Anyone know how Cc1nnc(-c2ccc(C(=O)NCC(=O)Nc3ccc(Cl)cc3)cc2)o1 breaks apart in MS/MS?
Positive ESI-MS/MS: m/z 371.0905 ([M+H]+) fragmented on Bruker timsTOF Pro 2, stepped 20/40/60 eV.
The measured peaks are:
90.0344 : 12
118.0302 : 7
146.0243 : 4
159.0560 : 6
160.0408 : 3
160.0621 : 5
187.0500 : 100
188.0583 : 2
216.0754 : 11
244.0603 : 3
244.0678 : 7
244.0738 : 11
Ion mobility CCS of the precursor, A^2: 273.4
